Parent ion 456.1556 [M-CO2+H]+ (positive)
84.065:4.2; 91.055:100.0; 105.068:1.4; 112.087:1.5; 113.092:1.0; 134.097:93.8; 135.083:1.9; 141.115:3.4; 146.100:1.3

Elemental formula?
C22H24F3N3O5S
State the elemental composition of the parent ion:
C21H25F3N3O3S+
For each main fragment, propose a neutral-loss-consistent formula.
91.055 C7H7+
What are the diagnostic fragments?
91.055 = benzyl/tropylium
Ring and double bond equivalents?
11
Molecular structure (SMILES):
CC(NC(=O)OCc1ccccc1)C(=O)N1CCN(S(=O)(=O)c2cccc(C(F)(F)F)c2)CC1
Molecule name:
benzyl N-(1-oxo-1-{4-[3-(trifluoromethyl)benzenesulfonyl]piperazin-1-yl}propan-2-yl)carbamate
MS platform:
Bruker timsTOF Pro 2
Energy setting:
40 eV
Collision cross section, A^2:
200.8
